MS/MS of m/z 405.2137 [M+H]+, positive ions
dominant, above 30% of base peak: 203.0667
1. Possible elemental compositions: C20H34ClFN2OS (0.0 ppm), C26H26F2N2 (0.0 ppm), C25H31ClF2 (-4.5 ppm), C14H30F2N4O7 (-4.5 ppm); 46 CHNOPSFCl formulas within 5 ppm
2. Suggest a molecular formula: C26H26F2N2
3. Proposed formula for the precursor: C26H27F2N2+
4. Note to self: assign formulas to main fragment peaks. 203.0667 C13H9F2+
5. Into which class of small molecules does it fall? Benzene and substituted derivatives / Diphenylmethanes
6. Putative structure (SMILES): Fc1ccc(C(c2ccc(F)cc2)N2CCN(CC=Cc3ccccc3)CC2)cc1
7. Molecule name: flunarizine
8. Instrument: Orbitrap ID-X
9. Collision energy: NCE 20%
